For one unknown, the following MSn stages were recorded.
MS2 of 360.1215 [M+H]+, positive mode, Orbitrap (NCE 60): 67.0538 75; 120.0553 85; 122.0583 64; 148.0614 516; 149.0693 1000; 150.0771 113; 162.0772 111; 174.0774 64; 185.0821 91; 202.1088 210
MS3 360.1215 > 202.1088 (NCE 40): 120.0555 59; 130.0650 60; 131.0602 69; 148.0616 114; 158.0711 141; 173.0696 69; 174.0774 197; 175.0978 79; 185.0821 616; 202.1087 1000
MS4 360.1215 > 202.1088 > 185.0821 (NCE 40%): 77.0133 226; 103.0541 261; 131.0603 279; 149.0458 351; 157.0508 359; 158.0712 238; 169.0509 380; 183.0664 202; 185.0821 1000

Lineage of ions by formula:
C17H19ClN5O2+ -(C7H7ClO2)-> C10H12N5+ -(H3N)-> C10H9N4+
- State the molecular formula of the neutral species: C17H18ClN5O2
- Top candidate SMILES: Nc1ncnc2c1c(COc1cccc(Cl)c1)nn2C1CCOCC1
